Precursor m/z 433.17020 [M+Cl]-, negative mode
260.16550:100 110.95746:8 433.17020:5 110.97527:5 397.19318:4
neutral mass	398.2006
formula	C23H27FN2O3
fragments	397.19318 C23H26FN2O3-; 260.16550 C16H22NO2-
neutral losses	ClH (hydrogen chloride) to 397.19318
smiles	CCC(C(=O)NC1CCCC(OC(=O)Nc2ccc(F)cc2)C1)c1ccccc1
instrument	Orbitrap ID-X
collision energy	NCE 20
